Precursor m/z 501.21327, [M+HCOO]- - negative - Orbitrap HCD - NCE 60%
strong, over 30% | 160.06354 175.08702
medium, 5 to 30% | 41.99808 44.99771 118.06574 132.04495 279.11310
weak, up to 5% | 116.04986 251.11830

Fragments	279.11310 C17H15N2O2-; 175.08702 C10H11N2O-; 160.06354 C9H8N2O-; 132.04495 C8H6NO-; 41.99808 CNO-
Formula	C27H28N4O3
Groups	amide; lactam; urea; benzene ring
Smiles	Cc1ccc(CNC(=O)c2cccc(CNC(=O)Nc3ccc4c(c3)CCC(=O)N4C)c2)cc1
